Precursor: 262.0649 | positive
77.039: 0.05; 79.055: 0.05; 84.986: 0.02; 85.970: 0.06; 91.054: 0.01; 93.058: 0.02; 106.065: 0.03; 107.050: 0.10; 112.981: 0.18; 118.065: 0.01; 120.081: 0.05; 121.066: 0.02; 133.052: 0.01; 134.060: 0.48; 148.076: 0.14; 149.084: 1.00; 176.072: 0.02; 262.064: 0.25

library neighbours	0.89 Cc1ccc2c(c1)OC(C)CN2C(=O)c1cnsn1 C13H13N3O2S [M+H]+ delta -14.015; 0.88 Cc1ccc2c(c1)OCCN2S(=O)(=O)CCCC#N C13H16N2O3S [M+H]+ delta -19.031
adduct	[M+H]+
candidate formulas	C12H11N3O2S (+1.6 ppm), C11H16ClNO2S (-5.4 ppm), C9H9F2N3O4 (+5.8 ppm); 31 CHNOPSFCl formulas within 10 ppm
formula	C12H11N3O2S
fragments	149.084 C9H11NO+; 148.076 C9H10NO+; 134.060 C8H8NO+; 112.981 C3HN2OS+; 107.050 C7H7O+
smiles	Cc1ccc2c(c1)OCCN2C(=O)c1cnsn1
instrument	Bruker timsTOF Pro 2
collision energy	stepped 20/40/60 eV
ccs	152.2
